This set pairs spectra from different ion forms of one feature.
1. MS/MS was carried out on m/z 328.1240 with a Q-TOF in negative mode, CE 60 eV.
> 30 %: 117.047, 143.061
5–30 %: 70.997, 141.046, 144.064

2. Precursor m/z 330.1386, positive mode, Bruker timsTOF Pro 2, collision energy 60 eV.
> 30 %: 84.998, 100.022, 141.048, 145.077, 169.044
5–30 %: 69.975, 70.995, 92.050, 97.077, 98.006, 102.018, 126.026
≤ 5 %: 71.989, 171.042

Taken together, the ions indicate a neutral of 329.1313 from 328.1240 as [M-H]-; 329.1313 from 330.1386 as [M+H]+.
1. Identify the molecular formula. C16H19N5OS
2. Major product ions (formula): from the [M-H]- precursor, 143.061 C9H7N2-; 141.046 C9H5N2-; 117.047 C7H5N2-
3. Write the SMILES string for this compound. c1ccc2nc(C(C)NC(=O)c3sc(N(C)C)nc3C)[nH]c2c1
